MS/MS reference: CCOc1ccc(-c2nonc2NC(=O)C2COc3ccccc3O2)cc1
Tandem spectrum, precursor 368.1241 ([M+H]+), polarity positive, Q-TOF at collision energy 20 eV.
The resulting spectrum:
368.125	30
338.127	79
230.105	68
229.097	26
206.093	13
189.066	2
176.071	37
175.087	7
164.071	30
149.060	100
147.068	34
135.044	27
119.037	3
